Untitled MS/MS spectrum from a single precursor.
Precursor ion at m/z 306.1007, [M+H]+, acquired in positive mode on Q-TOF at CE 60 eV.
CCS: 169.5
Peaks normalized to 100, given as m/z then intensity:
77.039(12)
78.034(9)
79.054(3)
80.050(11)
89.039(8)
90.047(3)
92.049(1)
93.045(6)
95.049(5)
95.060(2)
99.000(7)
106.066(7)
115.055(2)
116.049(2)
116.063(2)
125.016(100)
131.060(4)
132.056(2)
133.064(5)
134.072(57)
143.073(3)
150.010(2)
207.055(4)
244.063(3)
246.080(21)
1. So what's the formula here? C15H16ClN3O2
2. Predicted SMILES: COC(=O)C1CCn2c(Cc3ccc(Cl)cc3)nnc2C1
